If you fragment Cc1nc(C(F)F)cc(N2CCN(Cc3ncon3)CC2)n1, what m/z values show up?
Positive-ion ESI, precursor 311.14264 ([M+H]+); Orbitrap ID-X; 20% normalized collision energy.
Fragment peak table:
LARGE: 241.12584,311.14237
MEDIUM: 186.08357,212.09935
SMALL: 82.06497
